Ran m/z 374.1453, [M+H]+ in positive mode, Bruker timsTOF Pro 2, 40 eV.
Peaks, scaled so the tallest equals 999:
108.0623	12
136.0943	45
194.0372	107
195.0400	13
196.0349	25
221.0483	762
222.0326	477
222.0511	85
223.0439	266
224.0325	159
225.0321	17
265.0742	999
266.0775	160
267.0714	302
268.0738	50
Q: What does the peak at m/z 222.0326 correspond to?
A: C11H9ClNO2+
Q: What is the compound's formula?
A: C17H22ClF2N3O2
Q: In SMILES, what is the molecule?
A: O=C(NCCN(CC)CC(F)F)c1cc(N2CCCC2=O)ccc1Cl
